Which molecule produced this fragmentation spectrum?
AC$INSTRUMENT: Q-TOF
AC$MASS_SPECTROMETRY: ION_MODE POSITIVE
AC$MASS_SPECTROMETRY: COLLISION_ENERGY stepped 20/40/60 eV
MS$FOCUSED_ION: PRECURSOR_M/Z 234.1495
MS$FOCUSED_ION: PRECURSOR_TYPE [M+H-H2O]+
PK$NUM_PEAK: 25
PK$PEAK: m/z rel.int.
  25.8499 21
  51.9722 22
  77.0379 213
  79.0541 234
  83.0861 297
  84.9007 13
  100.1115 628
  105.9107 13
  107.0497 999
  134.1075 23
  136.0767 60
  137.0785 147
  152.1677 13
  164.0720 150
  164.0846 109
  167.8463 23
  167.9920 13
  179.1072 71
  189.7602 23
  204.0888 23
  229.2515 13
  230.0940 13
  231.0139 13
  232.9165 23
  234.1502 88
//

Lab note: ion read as [M+H-H2O]+, so M = 234.1495 + 17.0033 = 251.1528 Da.
Candidates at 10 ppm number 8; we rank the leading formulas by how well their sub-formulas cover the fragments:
C14H21NO3 +2.6 ppm, 88%
C9H22ClN5O +6.0 ppm, 73%
C7H21N7OS -0.2 ppm, 47%
Highest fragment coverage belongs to C14H21NO3, which deviates by +2.6 ppm and has RDBE 5.
Peak-by-peak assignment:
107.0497 C7H7O+, loss of C7H13NO
100.1115 C6H14N+, loss of C8H6O2
83.0861 C6H11+, loss of C8H9NO2
79.0541 C6H7+, loss of C8H13NO2
77.0379 C6H5+, loss of C8H15NO2; phenyl
Substructure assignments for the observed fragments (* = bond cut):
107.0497 *Cc1cccc(O)c1
100.1115 *NCCC(*)C(C)C
83.0861 *CCC(*)C(C)C
79.0541 *c1cccc(*)c1
Top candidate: N-(3-hydroxy-4-methylpentyl)-2-(3-hydroxyphenyl)acetamide, C14H21NO3, SMILES c1(O)cccc(CC(=O)NCCC(O)C(C)C)c1
